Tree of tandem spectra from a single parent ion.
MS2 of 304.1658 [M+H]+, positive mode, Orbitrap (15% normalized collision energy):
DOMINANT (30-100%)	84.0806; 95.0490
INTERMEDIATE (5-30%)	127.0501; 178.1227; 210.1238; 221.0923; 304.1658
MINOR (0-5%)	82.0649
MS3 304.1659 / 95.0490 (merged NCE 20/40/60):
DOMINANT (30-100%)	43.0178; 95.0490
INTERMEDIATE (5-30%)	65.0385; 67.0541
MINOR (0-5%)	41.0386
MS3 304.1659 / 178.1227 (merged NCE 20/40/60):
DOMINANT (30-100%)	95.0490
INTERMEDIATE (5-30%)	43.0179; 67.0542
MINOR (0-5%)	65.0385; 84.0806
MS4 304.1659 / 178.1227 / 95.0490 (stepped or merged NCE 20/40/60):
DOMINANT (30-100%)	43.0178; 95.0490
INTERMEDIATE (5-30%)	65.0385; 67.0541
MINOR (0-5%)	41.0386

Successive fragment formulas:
C16H22N3O3+, minus C10H15N3O2 gives C6H7O+
C16H22N3O3+, minus C5H6N2O2 gives C11H16NO+, minus C5H9N gives C6H7O+
FORMULA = C16H21N3O3
SMILES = COc1cnc(OC2CCN(Cc3ccc(C)o3)CC2)nc1
